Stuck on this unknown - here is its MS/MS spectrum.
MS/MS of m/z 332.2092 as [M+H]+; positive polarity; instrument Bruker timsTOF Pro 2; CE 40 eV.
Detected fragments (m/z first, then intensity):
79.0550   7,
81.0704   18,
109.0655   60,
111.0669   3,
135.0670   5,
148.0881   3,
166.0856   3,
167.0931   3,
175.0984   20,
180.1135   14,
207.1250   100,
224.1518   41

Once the [M+H]+ adduct is accounted for, M = 332.2092 - 1.0073 = 331.2019 Da.
Within 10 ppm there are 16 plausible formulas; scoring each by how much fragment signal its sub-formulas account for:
C14H26FN5O3 -0.1 ppm, 98%
C15H30N3O3P -1.7 ppm, 100%
C16H30ClN3O2 -2.2 ppm, 94%
C17H25N5O2 +3.3 ppm, 100%
C17H33NOS2 +4.7 ppm, 85%
Result: C17H25N5O2 (+3.3 ppm, RDBE 8). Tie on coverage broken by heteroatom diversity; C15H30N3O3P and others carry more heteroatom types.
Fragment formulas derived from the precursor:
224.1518 C10H18N5O+, loss of C7H8O
207.1250 C10H15N4O+, loss of C7H11NO
180.1135 C9H14N3O+, loss of C8H12N2O
175.0984 C9H11N4+, loss of C8H15NO2
166.0856 C9H12NO2+, loss of C8H14N4
135.0670 C6H7N4+, loss of C11H19NO2
109.0655 C7H9O+, loss of C10H17N5O
81.0704 C6H9+, loss of C11H17N5O2
79.0550 C6H7+, loss of C11H19N5O2
Best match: COC1CC(CNC(=O)C=C2CCCC2)N(c2cc(N)ncn2)C1 [C17H25N5O2]
